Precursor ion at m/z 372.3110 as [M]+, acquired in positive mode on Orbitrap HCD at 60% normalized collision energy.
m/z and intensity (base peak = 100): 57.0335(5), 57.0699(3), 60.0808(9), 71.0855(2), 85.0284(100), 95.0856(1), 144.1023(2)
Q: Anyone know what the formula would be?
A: C21H42NO4+
Q: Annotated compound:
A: Tetradecanoylcarnitine
Q: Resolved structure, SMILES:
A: CCCCCCCCCCCCCC(=O)OC(CC(=O)O)C[N+](C)(C)C
Q: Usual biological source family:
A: Hominidae
